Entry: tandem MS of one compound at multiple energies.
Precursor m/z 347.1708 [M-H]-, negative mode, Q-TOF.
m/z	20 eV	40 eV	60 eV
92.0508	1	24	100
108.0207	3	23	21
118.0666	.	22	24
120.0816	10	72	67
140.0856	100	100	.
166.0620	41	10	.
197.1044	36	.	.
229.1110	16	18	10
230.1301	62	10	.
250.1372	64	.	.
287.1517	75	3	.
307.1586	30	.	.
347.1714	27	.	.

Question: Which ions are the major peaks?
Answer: 307.1586 C15H20FN4O2-, 287.1517 C15H19N4O2-, 230.1301 C13H16N3O-, 197.1044 C8H13N4O2-, 166.0620 C7H8N3O2-, 120.0816 C8H10N-, 118.0666 C8H8N-, 108.0207 C4H2N3O-
Question: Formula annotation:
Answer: C15H23F3N4O2
Question: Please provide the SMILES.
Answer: COCCn1cc(NC(=O)N(C)C2CCCCC2C(F)(F)F)cn1
